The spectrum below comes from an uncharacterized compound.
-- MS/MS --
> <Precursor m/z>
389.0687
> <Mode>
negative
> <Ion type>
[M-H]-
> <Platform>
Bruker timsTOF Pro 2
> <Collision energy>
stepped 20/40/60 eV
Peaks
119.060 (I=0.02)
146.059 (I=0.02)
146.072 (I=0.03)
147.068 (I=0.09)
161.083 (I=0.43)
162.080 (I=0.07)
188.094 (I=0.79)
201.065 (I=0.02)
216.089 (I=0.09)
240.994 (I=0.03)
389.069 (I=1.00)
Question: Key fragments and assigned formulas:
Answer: 240.994 C10H7Cl2N2O-, 216.089 C10H10N5O-, 188.094 C9H10N5-, 161.083 C8H9N4-, 147.068 C7H7N4-
Question: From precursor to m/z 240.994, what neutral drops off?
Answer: C7H8N4
Question: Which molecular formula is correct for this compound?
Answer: C17H16Cl2N6O
Question: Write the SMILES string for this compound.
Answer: CCc1cc(NC2CCN(c3ccc(Cl)c(Cl)c3)C2=O)n2ncnc2n1
